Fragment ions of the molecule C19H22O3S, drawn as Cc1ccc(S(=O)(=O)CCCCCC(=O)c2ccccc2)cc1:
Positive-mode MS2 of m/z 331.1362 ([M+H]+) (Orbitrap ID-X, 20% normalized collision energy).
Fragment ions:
- high: 157.101 [C12H13+] / 331.136 [C19H23O3S+]
- mid: 105.033 [C7H5O+] / 129.070 [C10H9+] / 157.032 [C7H9O2S+] / 173.096 [C12H13O+] / 175.112 [C12H15O+] / 225.094 [C12H17O2S+]
